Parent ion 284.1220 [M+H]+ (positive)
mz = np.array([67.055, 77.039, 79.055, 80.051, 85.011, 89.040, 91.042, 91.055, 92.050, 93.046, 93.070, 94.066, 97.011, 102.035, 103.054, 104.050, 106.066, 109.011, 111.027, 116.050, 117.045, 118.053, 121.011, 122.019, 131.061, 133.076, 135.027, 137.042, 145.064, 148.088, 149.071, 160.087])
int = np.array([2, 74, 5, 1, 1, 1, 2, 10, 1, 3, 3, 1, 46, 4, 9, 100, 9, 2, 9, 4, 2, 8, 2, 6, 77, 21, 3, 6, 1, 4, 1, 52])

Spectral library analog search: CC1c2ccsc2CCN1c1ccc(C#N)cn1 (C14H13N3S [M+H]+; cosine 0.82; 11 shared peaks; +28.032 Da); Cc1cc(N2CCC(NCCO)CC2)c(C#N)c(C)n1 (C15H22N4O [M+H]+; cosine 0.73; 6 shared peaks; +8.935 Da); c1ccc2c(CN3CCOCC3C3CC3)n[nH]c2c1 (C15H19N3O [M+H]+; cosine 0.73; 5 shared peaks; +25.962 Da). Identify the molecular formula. C16H17N3S. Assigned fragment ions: 160.087 C9H10N3+; 131.061 C8H7N2+; 104.050 C7H6N+. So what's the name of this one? 4,6-dimethyl-2-{4-methyl-4H,5H,6H,7H-thieno[3,2-c]pyridin-5-yl}pyridine-3-carbonitrile. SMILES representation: Cc1cc(C)c(C#N)c(N2CCc3sccc3C2C)n1. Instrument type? Bruker timsTOF Pro 2. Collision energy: 60 eV. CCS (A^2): 167.5.
